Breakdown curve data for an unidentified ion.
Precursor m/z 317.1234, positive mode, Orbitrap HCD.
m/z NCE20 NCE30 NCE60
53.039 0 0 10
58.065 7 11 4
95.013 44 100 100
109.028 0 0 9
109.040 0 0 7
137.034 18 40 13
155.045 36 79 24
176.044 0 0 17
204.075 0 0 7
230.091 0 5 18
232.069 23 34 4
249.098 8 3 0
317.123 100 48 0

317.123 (C15H17N4O4+) rules the low-energy spectrum, and 95.013 (C5H3O2+) rules the high-energy one.
Question: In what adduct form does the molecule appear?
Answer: [M+H]+
Question: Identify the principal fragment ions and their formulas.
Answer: 176.044 C8H6N3O2+, 137.034 C6H5N2O2+, 95.013 C5H3O2+, 58.065 C3H8N+, 53.039 C4H5+
Question: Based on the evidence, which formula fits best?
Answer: C15H16N4O4
Question: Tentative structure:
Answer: Cn1nc(C(=O)N2CCN(C(=O)c3ccco3)CC2)ccc1=O
